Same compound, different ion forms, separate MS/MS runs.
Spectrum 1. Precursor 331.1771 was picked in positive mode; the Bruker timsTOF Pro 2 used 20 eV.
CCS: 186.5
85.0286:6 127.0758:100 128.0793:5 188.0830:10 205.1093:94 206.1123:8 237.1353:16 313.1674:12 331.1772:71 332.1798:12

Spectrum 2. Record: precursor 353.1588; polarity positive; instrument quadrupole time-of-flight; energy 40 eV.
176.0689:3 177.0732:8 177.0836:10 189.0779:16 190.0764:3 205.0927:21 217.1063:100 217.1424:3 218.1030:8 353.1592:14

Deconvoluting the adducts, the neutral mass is 330.1698 from 331.1771 as [M+H]+, 330.1696 from 353.1588 as [M+Na]+.
{"formula": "C17H22N4O3", "fragments": "from the [M+H]+ precursor, 313.1674 C17H21N4O2+; 237.1353 C11H17N4O2+; 205.1093 C10H13N4O+; 188.0830 C10H10N3O+; 127.0758 C7H11O2+", "smiles": "n1[nH]c(CNC(=O)CCC2CCCO2)nc1COc1ccccc1", "name": "3-(oxolan-2-yl)-N-{[3-(phenoxymethyl)-1H-1,2,4-triazol-5-yl]methyl}propanamide"}
